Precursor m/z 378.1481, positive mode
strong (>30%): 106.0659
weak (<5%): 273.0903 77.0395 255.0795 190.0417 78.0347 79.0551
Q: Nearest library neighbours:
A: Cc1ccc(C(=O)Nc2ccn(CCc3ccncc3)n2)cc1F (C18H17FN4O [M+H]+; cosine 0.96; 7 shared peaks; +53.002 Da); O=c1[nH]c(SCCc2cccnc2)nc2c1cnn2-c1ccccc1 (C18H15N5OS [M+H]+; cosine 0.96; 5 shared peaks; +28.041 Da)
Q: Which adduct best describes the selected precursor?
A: [M+H]+
Q: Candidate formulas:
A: C19H16FN7O (+2.1 ppm), C10H24FN5O7S (+7.4 ppm), C18H24ClN5S (-8.7 ppm); 97 CHNOPSFCl formulas within 10 ppm
Q: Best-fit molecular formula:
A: C19H16FN7O
Q: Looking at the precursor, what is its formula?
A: C19H17FN7O+
Q: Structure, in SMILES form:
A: c1cc(-n2ncc(C(=O)Nc3ccn(CCc4ccncc4)n3)n2)ccc1F
Q: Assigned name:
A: 2-(4-fluorophenyl)-N-{1-[2-(pyridin-4-yl)ethyl]-1H-pyrazol-3-yl}-2H-1,2,3-triazole-4-carboxamide
Q: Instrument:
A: Bruker timsTOF Pro 2
Q: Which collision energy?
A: stepped 20/40/60 eV
Q: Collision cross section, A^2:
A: 193.6
